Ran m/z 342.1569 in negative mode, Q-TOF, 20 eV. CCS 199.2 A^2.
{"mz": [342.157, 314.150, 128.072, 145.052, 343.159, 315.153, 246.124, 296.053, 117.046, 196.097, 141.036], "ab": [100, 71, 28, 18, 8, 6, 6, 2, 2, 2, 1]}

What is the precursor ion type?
[M-H]-
What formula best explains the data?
C17H21N5O3
Give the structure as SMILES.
CC1(C(=O)O)CCN(C(=O)CCCn2nnc(-c3ccccc3)n2)C1
